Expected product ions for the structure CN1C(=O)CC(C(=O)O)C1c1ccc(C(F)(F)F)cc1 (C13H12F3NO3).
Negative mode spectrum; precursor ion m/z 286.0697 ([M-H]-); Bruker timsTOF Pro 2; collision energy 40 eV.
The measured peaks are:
165.0523; 999 | 145.0461; 867 | 185.0585; 279 |
125.0397; 146 | 202.0673; 22
